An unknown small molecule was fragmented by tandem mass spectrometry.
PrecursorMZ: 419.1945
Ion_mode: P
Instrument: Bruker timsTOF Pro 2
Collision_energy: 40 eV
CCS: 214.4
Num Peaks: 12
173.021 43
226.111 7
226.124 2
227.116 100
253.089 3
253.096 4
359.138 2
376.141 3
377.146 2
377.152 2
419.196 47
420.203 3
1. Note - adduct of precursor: [M+Na]+
2. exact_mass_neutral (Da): 396.2049
3. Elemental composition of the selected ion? C23H28N2NaO4+
4. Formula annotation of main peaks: 253.096 C15H13N2O2+; 227.116 C12H16N2NaO+; 173.021 C8H6NaO3+
5. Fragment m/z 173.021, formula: C8H6NaO3+
6. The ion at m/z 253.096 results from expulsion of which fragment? C8H15NaO2
7. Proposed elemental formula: C23H28N2O4
8. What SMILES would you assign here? c1c(C(=O)NCC2CC2)ccc(C)c1NC(=O)c1ccc(OC)cc1OC(C)C
9. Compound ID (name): N-{5-[(cyclopropylmethyl)carbamoyl]-2-methylphenyl}-4-methoxy-2-(propan-2-yloxy)benzamide
